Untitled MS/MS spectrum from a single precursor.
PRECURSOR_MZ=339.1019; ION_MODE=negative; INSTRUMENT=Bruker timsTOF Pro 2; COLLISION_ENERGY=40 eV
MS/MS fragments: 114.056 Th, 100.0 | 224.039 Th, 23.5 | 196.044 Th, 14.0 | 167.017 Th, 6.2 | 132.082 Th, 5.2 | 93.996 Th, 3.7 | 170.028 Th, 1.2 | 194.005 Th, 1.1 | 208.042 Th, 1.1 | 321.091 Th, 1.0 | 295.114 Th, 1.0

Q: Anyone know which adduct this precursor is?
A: [M-H]-
Q: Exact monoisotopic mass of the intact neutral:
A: 340.1093
Q: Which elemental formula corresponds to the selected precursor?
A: C15H19N2O5S-
Q: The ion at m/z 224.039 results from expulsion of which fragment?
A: C5H9NO2
Q: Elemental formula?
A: C15H20N2O5S
Q: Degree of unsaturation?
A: 7
Q: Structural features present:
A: carboxylic acid, amide, sulfonamide, benzene ring, pyrrolidine
Q: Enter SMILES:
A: CNS(=O)(=O)c1ccc(CCC(=O)N2CCCC2C(=O)O)cc1
